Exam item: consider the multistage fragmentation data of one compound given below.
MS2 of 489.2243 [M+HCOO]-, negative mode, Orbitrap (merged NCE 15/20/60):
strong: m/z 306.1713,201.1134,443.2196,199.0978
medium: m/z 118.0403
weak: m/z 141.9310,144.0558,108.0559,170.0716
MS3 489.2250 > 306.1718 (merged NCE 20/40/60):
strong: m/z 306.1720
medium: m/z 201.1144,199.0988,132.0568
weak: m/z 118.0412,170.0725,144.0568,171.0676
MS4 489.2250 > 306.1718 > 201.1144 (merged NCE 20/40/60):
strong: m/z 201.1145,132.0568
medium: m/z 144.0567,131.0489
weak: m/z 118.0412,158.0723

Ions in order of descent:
C26H29N6O4- -(C8H9NO4)-> C18H20N5- -(C7H7N)-> C11H13N4-
Which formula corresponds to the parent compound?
C25H28N6O2
Name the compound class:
Piperidines
In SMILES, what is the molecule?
Cc1noc(C)c1CC(=O)N1CCCC2(C1)Nc1cccnc1N=C2NCc1ccccc1
